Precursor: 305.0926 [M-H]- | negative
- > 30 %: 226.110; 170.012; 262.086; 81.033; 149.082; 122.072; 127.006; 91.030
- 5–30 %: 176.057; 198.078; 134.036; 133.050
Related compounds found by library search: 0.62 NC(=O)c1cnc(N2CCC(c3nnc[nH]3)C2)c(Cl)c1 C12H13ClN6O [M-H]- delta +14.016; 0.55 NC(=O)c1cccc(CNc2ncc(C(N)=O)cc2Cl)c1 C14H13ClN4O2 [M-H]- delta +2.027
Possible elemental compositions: C13H15ClN6O (+0.9 ppm), C8H20FN2O7P (+2.2 ppm), C13H17F3N2OS (-4.9 ppm), C8H15ClF4N6 (+5.2 ppm), C7H20Cl2N6O3 (+8.1 ppm); 52 CHNOPSFCl formulas within 10 ppm
Formula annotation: C13H15ClN6O
Identify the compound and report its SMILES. NC(=O)c1cnc(N2CCCC(c3nnc[nH]3)C2)c(Cl)c1
What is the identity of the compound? 5-chloro-6-[3-(4H-1,2,4-triazol-3-yl)piperidin-1-yl]pyridine-3-carboxamide
Instrument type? Bruker timsTOF Pro 2
CE: 40 eV
Collision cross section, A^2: 161.3
